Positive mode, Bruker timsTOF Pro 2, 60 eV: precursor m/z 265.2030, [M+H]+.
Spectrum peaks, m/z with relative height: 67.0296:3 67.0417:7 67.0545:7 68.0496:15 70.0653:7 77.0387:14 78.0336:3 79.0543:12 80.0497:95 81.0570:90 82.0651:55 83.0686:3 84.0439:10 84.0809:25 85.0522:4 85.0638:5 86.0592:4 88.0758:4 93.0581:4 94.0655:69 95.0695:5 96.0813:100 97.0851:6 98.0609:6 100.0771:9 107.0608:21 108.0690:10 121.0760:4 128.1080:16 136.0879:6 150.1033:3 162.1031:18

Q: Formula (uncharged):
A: C14H24N4O
Q: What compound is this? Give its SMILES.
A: COC1CC(CN(C)c2nc(C)cc(C)n2)N(C)C1
